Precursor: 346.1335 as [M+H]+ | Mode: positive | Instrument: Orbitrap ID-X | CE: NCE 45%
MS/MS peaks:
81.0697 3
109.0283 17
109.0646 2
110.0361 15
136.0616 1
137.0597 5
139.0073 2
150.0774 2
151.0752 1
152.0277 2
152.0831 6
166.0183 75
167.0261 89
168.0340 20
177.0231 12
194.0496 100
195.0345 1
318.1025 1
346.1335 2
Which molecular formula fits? C16H19N5O2S
Notes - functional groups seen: aniline nitrogen; thioether; benzene ring; imidazole; pyrimidine
Enter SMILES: CCCOc1ccc(OCCSc2nc3ncnc(N)c3[nH]2)cc1
